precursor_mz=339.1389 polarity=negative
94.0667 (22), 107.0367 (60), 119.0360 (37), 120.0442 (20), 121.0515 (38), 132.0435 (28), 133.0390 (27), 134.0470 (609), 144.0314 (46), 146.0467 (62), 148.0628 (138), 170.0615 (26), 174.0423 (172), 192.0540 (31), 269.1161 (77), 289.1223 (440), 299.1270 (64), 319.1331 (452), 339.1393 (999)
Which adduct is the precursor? [M-H]-. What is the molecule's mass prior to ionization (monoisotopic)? 340.1459. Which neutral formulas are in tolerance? C14H18F2N6O2 (+0.7 ppm), C11H19F3N6O3 (-2.6 ppm), C13H26Cl2N4O2 (+8.5 ppm), C9H16F4N10 (-9.9 ppm); 59 CHNOPSFCl formulas within 10 ppm. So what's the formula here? C14H18F2N6O2. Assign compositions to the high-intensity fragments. 319.1331 C14H16FN6O2-; 299.1270 C14H15N6O2-; 289.1223 C13H14FN6O-; 269.1161 C13H13N6O-; 174.0423 C7H4N5O-; 148.0628 C6H6N5-; 146.0467 C6H4N5-; 134.0470 C5H4N5-. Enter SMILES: C1(F)(F)CC(C(CCO)NC(=O)Cn2cnc3c(N)ncnc32)C1. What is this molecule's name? 2-(6-amino-9H-purin-9-yl)-N-[1-(3,3-difluorocyclobutyl)-3-hydroxypropyl]acetamide. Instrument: Bruker timsTOF Pro 2. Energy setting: 20/40/60 eV combined. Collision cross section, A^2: 177.2.
